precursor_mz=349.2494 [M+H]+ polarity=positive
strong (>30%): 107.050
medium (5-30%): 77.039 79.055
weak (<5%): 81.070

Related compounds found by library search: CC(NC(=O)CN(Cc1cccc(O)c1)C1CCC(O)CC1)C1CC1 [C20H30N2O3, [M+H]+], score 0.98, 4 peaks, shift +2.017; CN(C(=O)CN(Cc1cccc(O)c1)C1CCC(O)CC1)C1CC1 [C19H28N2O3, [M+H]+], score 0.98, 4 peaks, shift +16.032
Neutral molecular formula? C20H32N2O3
Annotated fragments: 107.050 C7H7O+, 79.055 C6H7+, 77.039 C6H5+
Diagnostic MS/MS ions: 77.039 = phenyl
Deduced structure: CCC(C)(C)NC(=O)CN(Cc1cccc(O)c1)C1CCC(O)CC1
Instrument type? Bruker timsTOF Pro 2
Energy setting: 60 eV
CCS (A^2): 191.6
